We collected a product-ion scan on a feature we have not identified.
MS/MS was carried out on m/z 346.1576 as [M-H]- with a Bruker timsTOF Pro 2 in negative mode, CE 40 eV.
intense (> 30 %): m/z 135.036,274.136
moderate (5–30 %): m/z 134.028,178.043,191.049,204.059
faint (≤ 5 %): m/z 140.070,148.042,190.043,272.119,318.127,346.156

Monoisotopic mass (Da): 347.1645
The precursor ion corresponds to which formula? C18H21FN3O3-
Annotate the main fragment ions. 274.136 C15H17FN3O-; 178.043 C8H5FN3O-; 135.036 C7H4FN2-
What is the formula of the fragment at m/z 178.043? C8H5FN3O-
Determine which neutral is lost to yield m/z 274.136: C3H4O2
Candidate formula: C18H22FN3O3
What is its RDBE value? 9
Functional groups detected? ester; amide; benzene ring; pyrrolidine; imidazole; aryl fluoride
Give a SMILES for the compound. CCOC(=O)C1(C(C)C)CCN(C(=O)c2cc(F)cc3[nH]cnc23)C1
